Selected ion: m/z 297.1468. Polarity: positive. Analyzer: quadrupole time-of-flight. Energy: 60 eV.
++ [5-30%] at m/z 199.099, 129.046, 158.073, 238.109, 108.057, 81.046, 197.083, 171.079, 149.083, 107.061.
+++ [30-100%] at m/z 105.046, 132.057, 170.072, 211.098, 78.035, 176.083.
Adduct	[M+H]+
Formula	C15H16N6O
Smiles	c1(-c2ccccn2)nc(C)cc(Nc2cnn(CCO)c2)n1
